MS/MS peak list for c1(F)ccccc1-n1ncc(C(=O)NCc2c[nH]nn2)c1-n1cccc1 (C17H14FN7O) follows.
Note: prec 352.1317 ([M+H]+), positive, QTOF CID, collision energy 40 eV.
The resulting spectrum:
179.060[5],187.031[4],199.067[11],206.071[9],225.070[6],226.078[17],234.066[8],254.073[100]
